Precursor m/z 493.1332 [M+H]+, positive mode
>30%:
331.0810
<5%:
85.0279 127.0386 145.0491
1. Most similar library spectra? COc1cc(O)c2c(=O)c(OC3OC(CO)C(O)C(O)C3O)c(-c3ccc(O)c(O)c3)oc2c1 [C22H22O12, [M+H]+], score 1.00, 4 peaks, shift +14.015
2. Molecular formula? C23H24O12
3. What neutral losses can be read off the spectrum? C6H10O5 (an anhydrohexose) to 331.0810
4. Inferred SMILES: COc1c(OC2OC(CO)C(O)C(O)C2O)cc2c(c1O)C(=O)c1c(cc(C)c(O)c1OC)C2=O
5. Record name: 3-(beta-D-Glucopyranosyloxy)-1,7-dihydroxy-2,8-dimethoxy-6-methyl-9,10-anthracenedione
6. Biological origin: Senna obtusifolia, Senna tora
7. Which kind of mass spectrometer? Orbitrap ID-X
8. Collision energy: NCE 20
